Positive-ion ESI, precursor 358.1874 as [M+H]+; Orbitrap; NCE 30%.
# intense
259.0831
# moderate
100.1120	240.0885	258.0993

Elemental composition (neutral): C18H23N5O3
Give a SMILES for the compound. CC(C)(C)C(CO)NC(=O)c1nn(-c2c[n+]([O-])ccn2)c2c1CC1CC21
Chemical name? Olorinab
